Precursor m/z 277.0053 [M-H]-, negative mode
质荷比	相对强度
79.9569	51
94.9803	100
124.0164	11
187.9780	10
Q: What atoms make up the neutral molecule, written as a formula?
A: C6H14O8S2
Q: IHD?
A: 0
Q: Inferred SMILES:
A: C(OS(C)(=O)=O)C(O)C(O)COS(C)(=O)=O
Q: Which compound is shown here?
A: Treosulfan
Q: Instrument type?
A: Orbitrap ID-X
Q: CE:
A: 60% (normalized)
